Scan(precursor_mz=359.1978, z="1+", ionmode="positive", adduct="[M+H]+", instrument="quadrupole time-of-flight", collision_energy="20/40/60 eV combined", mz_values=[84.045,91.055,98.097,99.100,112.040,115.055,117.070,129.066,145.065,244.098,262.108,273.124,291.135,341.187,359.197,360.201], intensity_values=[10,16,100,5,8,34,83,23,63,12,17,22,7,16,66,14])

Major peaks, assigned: 273.124 C15H17N2O3+; 262.108 C14H16NO4+; 145.065 C10H9O+; 129.066 C5H9N2O2+; 117.070 C9H9+; 115.055 C9H7+; 98.097 C6H12N+; 91.055 C7H7+
Suggest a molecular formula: C20H26N2O4
Anyone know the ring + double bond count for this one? 9
Please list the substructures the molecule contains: carboxylic acid; amide; lactam; benzene ring
State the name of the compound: 2-benzyl-3-[(1-cyclopentyl-5-oxopyrrolidin-3-yl)formamido]propanoic acid
Propose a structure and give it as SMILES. O=C(O)C(CNC(=O)C1CC(=O)N(C2CCCC2)C1)Cc1ccccc1
